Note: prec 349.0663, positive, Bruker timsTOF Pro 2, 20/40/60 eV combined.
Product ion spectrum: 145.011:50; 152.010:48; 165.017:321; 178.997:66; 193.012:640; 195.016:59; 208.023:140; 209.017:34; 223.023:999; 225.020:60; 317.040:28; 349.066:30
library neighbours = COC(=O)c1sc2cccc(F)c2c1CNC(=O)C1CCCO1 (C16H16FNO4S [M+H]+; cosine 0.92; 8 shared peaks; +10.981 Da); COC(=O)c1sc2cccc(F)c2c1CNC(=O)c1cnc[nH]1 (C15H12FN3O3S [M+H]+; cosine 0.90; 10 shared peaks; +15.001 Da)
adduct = [M+H]+
candidate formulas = C17H17O4PS (+1.5 ppm), C16H13FN2O4S (+2.9 ppm), C17H14F2N2S2 (+6.8 ppm); 131 CHNOPSFCl formulas within 10 ppm
formula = C16H13FN2O4S
precursor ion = C16H14FN2O4S+
fragments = 223.023 C11H8FO2S+; 193.012 C10H6FOS+; 165.017 C9H6FS+
smiles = COC(=O)c1sc2cccc(F)c2c1CNC(=O)Cc1ccon1
